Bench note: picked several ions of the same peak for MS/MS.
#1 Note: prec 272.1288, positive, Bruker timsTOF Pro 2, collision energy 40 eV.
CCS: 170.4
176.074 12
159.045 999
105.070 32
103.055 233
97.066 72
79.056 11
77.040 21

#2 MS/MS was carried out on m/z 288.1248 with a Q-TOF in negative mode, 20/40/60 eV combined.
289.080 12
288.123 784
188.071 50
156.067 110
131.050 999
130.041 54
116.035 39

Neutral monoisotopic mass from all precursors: 289.1321 from 272.1288 as [M+H-H2O]+, 289.1321 from 288.1248 as [M-H]-.
- Predicted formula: C16H19NO4
- Give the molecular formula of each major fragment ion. from the [M+H-H2O]+ precursor, 159.045 C10H7O2+, 105.070 C8H9+, 103.055 C8H7+, 97.066 C6H9O+
- Identify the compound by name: N-[(4-hydroxyoxan-4-yl)methyl]-5-methyl-1-benzofuran-2-carboxamide
- Elucidated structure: Cc1ccc2oc(C(=O)NCC3(O)CCOCC3)cc2c1
